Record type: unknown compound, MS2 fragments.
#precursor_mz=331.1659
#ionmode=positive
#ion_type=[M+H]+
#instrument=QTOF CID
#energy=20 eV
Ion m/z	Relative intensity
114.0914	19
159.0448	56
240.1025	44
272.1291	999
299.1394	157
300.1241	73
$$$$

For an [M+H]+ ion, the uncharged species has mass 331.1659 - 1.0073 = 330.1586 Da.
Considering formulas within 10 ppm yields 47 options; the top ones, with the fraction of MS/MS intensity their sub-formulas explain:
C10H24ClFN6O3 +1.1 ppm, 100%
C9H24FN6O4P +1.7 ppm, 100%
C18H22N2O4 +2.0 ppm, 100%
Tied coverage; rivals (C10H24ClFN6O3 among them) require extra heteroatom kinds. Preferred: C18H22N2O4, +2.0 ppm, RDBE 9.
Main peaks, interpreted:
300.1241 C17H18NO4+, loss of methylamine (CH5N)
299.1394 C17H19N2O3+, loss of methanol (CH4O)
272.1291 C16H18NO3+, loss of C2H5NO
240.1025 C15H14NO2+, loss of C3H9NO2
159.0448 C10H7O2+, loss of C8H16N2O2
Fragment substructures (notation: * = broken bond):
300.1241 *C(=O)C1(COC)CCCN1C(=O)c1cc2cccc(C)c2o1
299.1394 *CC1(C(=O)NC)CCCN1C(=O)c1cc2cccc(C)c2o1
272.1291 *C1(COC)CCCN1C(=O)c1cc2cccc(C)c2o1
240.1025 *CC1(*)CCCN1C(=O)c1cc2cccc(C)c2o1
Record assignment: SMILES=CNC(=O)C1(COC)CCCN1C(=O)c1cc2cccc(C)c2o1; formula=C18H22N2O4
